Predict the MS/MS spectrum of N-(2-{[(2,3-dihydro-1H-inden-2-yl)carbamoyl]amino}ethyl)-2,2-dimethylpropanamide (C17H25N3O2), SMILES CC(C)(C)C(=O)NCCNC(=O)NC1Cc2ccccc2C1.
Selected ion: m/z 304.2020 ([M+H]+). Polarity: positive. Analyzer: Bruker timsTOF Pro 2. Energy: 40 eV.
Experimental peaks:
```
m/z 128.1075 (1000) C7H14NO+
m/z 117.0705 (293) C9H9+
m/z 87.0551 (112) C3H7N2O+
m/z 134.0975 (36) C9H12N+
m/z 113.0818 (26)
m/z 115.0532 (24) C9H7+
```
Ion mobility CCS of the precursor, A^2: 182.2
